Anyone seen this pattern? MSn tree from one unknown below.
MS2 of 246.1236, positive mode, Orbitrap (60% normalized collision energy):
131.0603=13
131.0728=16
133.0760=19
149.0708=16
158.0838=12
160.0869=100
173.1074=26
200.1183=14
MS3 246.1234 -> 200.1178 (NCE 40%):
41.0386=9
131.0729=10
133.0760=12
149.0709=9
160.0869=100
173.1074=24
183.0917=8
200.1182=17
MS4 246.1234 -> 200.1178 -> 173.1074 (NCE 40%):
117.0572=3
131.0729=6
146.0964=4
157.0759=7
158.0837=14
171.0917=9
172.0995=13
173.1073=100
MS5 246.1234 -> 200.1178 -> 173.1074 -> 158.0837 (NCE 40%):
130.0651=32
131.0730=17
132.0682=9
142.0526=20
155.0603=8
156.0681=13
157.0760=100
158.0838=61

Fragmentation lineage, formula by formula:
C13H16N3O2+ -(CH2O2)-> C12H14N3+ -(CHN)-> C11H13N2+ -(CH3)-> C10H10N2+
Adduct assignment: [M+H]+. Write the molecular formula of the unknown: C13H15N3O2. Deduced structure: Cc1cc(C)c2c(C3CC3)nn(CC(=O)O)c2n1.
